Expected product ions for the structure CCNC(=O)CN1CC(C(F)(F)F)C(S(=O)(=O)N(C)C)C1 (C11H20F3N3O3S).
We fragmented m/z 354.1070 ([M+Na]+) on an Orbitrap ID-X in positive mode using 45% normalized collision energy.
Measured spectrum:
               m/z Relative intensity                ion
           91.0538               1.00
           79.0208               0.42
          137.0688               0.35        C5H10N2NaO+
